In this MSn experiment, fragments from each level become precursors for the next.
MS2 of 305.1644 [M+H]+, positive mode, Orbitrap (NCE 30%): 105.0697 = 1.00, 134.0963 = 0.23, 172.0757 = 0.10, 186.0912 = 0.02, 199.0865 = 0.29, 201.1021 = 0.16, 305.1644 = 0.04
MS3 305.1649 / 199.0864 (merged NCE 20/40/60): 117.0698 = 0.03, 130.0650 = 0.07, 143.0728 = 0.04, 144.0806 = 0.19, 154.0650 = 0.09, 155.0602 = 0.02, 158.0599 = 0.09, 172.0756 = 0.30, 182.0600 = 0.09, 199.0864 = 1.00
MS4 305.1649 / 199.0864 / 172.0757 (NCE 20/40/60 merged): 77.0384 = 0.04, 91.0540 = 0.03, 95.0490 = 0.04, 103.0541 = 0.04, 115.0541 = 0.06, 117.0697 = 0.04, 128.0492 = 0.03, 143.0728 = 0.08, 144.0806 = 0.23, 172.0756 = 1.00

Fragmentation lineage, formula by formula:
C20H21N2O+, minus C8H10 gives C12H11N2O+, minus CHN gives C11H10NO+
What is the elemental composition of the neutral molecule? C20H20N2O
SMILES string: Cc1ccc(CN2CCc3[nH]c4ccccc4c(=O)c3C2)cc1
